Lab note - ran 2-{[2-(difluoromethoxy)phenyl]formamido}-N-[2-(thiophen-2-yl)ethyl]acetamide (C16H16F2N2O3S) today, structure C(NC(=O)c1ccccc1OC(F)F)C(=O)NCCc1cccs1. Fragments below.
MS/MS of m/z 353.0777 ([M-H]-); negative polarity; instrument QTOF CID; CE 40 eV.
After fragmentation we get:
mz_array <- c(93.035, 136.041, 150.056, 175.051, 183.060, 193.062, 246.059, 303.082)
intensity_array <- c(56, 58, 61, 76, 41, 69, 82, 100)
label <- c(NA, NA, "C8H8NO2-", "C9H7N2O2-", "C8H11N2OS-", "C9H9N2O3-", NA, "C15H15N2O3S-")
CCS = 178.4
